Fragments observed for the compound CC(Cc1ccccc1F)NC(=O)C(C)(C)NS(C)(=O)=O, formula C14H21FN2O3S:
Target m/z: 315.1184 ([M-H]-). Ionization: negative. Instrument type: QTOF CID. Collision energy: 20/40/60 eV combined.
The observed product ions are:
78.9735   6 <HNO2S->
78.9857   2 <CH3O2S->
93.9967   17 <CH4NO2S->
109.0459   46 <C7H6F->
127.0882   5 <C6H11N2O->
132.0818   5 <C9H10N->
134.0283   7 <C4H8NO2S->
179.0501   11
217.1349   3 <C13H17N2O->
237.1412   34 <C13H18FN2O->
315.1188   100 <C14H20FN2O3S->
Collision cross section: 170.5
